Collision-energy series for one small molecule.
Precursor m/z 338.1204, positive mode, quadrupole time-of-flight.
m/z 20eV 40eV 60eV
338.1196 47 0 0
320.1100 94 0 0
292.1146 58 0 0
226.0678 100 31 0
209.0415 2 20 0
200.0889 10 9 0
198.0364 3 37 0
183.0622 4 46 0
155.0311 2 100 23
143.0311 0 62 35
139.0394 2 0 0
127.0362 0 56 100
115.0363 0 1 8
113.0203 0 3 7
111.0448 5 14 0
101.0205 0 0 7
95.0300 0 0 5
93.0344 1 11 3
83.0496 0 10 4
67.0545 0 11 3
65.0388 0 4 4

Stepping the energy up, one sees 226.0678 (C11H10F2NO2+) lose its lead to 127.0362 (C7H5F2+).
Ionized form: [M+H]+
Give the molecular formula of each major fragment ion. 320.1100 C17H16F2NO3+; 292.1146 C16H16F2NO2+; 226.0678 C11H10F2NO2+; 209.0415 C11H7F2O2+; 200.0889 C10H12F2NO+; 198.0364 C9H6F2NO2+; 183.0622 C10H9F2O+; 155.0311 C8H5F2O+
Give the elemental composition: C17H17F2NO4
Give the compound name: 1-[3-(3,5-difluorophenoxy)pyrrolidine-1-carbonyl]cyclopent-3-ene-1-carboxylic acid
Output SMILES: O=C(O)C1(C(=O)N2CCC(Oc3cc(F)cc(F)c3)C2)CC=CC1
